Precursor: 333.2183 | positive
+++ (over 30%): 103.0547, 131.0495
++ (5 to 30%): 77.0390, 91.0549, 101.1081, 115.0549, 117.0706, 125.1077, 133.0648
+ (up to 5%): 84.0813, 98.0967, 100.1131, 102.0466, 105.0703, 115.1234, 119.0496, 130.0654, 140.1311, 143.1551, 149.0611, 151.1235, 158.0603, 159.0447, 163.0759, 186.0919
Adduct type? [M+H]+
Candidate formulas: C17H33O4P (-1.9 ppm), C19H28N2O3 (+3.1 ppm), C14H29ClN6O (+5.7 ppm), C24H28O (-9.0 ppm); 19 CHNOPSFCl formulas within 10 ppm
Top-ranked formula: C19H28N2O3
Identify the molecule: methyl 2-{3-oxo-3-[4-(propan-2-yl)-1,4-diazepan-1-yl]propyl}benzoate
In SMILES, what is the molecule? COC(=O)c1ccccc1CCC(=O)N1CCCN(C(C)C)CC1
Instrument: Bruker timsTOF Pro 2
CE: 60 eV
Collision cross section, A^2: 169.6
